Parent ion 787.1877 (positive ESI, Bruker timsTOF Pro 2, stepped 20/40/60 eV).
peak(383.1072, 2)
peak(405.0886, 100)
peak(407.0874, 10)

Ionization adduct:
[2M+Na]+
Predicted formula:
C20H18N2O4S
